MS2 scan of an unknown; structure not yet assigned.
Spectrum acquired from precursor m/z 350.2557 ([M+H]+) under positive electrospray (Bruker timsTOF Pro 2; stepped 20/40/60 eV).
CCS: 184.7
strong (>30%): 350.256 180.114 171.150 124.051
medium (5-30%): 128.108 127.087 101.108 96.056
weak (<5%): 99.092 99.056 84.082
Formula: C18H31N5O2
Smiles: CC(C)C(=O)N1CCCN(C(=O)Nc2cc(C)n(C(C)CC)n2)CC1
